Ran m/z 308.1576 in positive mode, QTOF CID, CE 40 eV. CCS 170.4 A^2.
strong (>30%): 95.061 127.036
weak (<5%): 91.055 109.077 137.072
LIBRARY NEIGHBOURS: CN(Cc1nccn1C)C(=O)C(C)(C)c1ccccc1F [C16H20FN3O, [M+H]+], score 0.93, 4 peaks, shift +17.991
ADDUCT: [M+H]+
CANDIDATE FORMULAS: C16H19F2N3O (+2.3 ppm), C14H24F2NO2P (-3.1 ppm), C13H26ClN3OS (+5.9 ppm), C10H22ClN7O2 (-6.6 ppm); 21 CHNOPSFCl formulas within 10 ppm
FORMULA: C16H19F2N3O
GROUPS: amide, benzene ring, pyrazole, aryl fluoride
SMILES: C(=O)(CCc1cnn(C)c1)NC(CC)c1cc(F)ccc1F
